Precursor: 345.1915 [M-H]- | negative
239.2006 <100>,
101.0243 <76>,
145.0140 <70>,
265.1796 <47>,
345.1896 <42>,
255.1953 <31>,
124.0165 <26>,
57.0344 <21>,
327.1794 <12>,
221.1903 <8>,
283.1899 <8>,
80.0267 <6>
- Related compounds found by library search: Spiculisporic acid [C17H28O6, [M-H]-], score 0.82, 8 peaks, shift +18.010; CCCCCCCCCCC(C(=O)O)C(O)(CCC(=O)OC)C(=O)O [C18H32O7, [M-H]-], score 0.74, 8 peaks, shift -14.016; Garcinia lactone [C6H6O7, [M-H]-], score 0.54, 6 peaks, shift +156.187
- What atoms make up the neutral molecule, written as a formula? C17H30O7
- Compound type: Organic acids and derivatives > Carboxylic acids and derivatives > Tricarboxylic acids and derivatives
- Assign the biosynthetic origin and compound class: Fatty acids > Fatty Acids and Conjugates
- Structure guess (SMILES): CCCCCCCCCCC(C(=O)O)C(O)(CCC(=O)O)C(=O)O
- Common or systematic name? (3S,4S)-3-hydroxytetradecane-1,3,4-tricarboxylic acid
- What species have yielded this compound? Artemisia granatensis
- Which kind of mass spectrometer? Orbitrap ID-X, MSn scans merged into one pseudo-MS2
- Energy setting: merged NCE 20/30/40/60
